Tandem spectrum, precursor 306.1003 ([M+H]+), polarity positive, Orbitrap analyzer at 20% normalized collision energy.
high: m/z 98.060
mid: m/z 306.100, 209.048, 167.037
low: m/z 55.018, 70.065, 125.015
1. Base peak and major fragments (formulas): 209.048 C10H10ClN2O+, 167.037 C8H8ClN2+, 98.060 C5H8NO+
2. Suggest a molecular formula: C15H16ClN3O2
3. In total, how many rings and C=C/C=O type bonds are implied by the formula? 9
4. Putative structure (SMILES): O=C1CCCC(Cc2nc(Cc3cccc(Cl)c3)no2)N1
